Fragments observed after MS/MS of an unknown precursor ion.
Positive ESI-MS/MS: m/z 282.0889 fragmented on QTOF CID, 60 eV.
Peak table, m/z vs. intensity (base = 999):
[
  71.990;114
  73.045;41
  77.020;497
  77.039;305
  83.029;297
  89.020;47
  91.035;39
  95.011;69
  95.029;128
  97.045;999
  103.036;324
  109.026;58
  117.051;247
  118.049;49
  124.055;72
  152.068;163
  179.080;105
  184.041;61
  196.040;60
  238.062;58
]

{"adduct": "[M+H]+", "formula": "C10H14F3N3OS", "smiles": "COCc1nnc(N2CCC(C(F)(F)F)CC2)s1"}
